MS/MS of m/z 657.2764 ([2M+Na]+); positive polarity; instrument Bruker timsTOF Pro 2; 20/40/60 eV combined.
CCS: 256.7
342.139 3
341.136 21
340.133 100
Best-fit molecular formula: C18H20FNO3
